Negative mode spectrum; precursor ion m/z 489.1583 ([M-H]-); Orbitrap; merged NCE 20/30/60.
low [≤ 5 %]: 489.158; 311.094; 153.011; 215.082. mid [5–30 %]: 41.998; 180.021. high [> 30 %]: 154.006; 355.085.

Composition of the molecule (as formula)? C28H27ClN2O4. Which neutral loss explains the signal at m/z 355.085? C9H10O. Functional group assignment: amide, imide, methoxy, benzene ring, aryl chloride. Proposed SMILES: CCc1ccc(N2C(=O)CC(N(CCc3ccc(OC)cc3)C(=O)c3ccc(Cl)cc3)C2=O)cc1.
